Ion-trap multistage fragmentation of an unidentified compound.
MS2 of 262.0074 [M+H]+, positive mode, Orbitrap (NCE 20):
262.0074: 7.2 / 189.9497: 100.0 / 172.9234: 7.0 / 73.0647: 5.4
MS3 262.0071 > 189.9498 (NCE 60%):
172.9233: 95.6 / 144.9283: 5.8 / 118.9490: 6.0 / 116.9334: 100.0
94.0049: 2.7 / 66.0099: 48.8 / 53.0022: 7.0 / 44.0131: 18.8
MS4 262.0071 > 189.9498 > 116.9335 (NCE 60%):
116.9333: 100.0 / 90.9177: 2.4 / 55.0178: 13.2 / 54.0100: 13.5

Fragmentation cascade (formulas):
C9H13BrNO3+ -(C4H8O)-> C5H5BrNO2+ -(C2H3NO2)-> C3H2Br+
1. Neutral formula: C9H12BrNO3
2. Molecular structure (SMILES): CC(C)(CO)NC(=O)c1ccc(Br)o1
